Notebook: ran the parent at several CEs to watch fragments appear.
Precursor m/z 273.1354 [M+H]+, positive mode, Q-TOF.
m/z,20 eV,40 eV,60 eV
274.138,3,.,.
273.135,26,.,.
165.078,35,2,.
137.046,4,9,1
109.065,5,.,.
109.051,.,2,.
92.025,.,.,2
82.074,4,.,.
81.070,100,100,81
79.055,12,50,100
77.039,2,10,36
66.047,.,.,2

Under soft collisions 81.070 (C6H9+) leads; under hard collisions 79.055 (C6H7+) leads.
Fragments	165.078 C7H9N4O+, 81.070 C6H9+, 79.055 C6H7+
Formula	C14H16N4O2
Smiles	CCOc1cnc(-c2noc(C3CC=CCC3)n2)cn1
Name	2-[5-(cyclohex-3-en-1-yl)-1,2,4-oxadiazol-3-yl]-5-ethoxypyrazine
